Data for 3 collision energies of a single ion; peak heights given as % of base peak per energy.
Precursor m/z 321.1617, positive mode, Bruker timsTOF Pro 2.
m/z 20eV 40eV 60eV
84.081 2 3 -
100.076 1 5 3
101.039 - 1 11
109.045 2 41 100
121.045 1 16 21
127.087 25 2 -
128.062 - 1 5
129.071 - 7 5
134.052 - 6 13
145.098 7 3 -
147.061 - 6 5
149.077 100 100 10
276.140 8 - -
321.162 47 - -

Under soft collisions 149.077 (C10H10F+) leads; under hard collisions 109.045 (C7H6F+) leads.
Question: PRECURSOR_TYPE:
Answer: [M+H]+
Question: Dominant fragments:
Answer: 149.077 C10H10F+; 134.052 C9H7F+; 127.087 C6H11N2O+; 121.045 C8H6F+; 109.045 C7H6F+; 101.039 C8H5+
Question: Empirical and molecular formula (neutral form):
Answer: C17H21FN2O3
Question: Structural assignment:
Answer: NC(=O)C1(O)CCCN(C(=O)C2(c3cccc(F)c3)CCC2)C1
